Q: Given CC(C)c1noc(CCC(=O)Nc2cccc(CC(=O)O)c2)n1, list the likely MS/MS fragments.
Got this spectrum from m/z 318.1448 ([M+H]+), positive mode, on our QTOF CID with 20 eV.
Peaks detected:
100.040 2; 125.035 100 [C5H5N2O2+]; 137.072 4 [C7H9N2O+]; 152.071 4 [C8H10NO2+]; 165.066 4 [C8H9N2O2+]; 167.082 57 [C8H11N2O2+]; 188.071 9 [C11H10NO2+]; 190.087 3 [C11H12NO2+]; 234.077 6; 272.140 11 [C15H18N3O2+]; 300.135 7 [C16H18N3O3+]; 318.146 17 [C16H20N3O4+]
